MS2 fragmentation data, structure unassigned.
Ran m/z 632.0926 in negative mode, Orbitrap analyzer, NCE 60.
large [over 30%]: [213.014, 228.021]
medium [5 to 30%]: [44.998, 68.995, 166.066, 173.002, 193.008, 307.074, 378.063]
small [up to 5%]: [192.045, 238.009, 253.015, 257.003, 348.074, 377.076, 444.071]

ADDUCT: [M+HCOO]-
NEUTRAL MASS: 587.0948
PRECURSOR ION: C29H17ClF6N5O3-
FRAGMENTS: 166.066 C12H8N-; 68.995 CF3-
FORMULA: C28H16ClF6N5O
GROUPS: ketone, benzene ring, pyridine, trifluoromethyl, aryl chloride
SMILES: O=C(c1ccccc1Cl)c1cccnc1-c1nnn(Cc2cc(C(F)(F)F)cc(C(F)(F)F)c2)c1-c1ccncc1
NAME: Tradipitant
